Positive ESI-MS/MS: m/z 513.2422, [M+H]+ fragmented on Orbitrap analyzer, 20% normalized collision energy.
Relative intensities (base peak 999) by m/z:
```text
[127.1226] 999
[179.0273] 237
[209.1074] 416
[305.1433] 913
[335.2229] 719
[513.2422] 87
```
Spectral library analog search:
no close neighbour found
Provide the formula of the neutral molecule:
C29H32N6OS
Peak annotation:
335.2229 C21H27N4+, 305.1433 C15H21N4OS+, 127.1226 C7H15N2+
Which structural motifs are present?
amide, tertiary amine, benzene ring, piperidine, imidazole, thiazole, pyrimidine
Proposed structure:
Cc1cc(-c2ccc3c(c2)CCC3N2CC3(CCN(C(=O)Cc4cn5cc(C)sc5n4)CC3)C2)ncn1
